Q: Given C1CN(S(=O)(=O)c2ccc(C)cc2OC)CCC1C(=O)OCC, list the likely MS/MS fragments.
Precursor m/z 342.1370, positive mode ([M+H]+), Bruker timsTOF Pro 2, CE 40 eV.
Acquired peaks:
[185.0275, 16] <C8H9O3S+>, [137.0605, 19] <C8H9O2+>, [121.0655, 100] <C8H9O+>, [106.0414, 3] <C7H6O+>, [91.0545, 18] <C7H7+>,
[82.0654, 6] <C5H8N+>, [77.0389, 9] <C6H5+>
